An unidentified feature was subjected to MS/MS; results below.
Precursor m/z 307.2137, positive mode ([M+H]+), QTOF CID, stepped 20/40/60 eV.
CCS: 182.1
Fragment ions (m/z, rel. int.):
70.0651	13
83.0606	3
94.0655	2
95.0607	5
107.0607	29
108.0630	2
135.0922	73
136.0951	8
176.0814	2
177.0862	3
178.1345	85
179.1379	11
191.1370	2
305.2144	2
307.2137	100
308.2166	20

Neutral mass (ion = [M+H]+): 307.2137 - 1.0073 = 306.2064 Da.
Candidate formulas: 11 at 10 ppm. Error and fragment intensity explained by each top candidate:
C9H26N10S +0.5 ppm, 9%
C16H26N4O2 +2.8 ppm, 80%
C9H23FN10O +7.8 ppm, 46%
C11H24F2N8 -9.1 ppm, 9%
Taking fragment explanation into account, C16H26N4O2 ranks highest (+2.8 ppm; RDBE 6).
Fragment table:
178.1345 C10H16N3+, loss of C6H11NO2
135.0922 C8H11N2+, loss of C8H16N2O2
107.0607 C6H7N2+, loss of C10H20N2O2
95.0607 C5H7N2+, loss of C11H20N2O2
70.0651 C4H8N+, loss of C12H19N3O2
Everything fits 2-[4-(1-methyl-1H-pyrazol-4-yl)piperidin-1-yl]-1-(2-methylmorpholin-4-yl)ethan-1-one, C16H26N4O2, SMILES CC1CN(C(=O)CN2CCC(c3cnn(C)c3)CC2)CCO1.
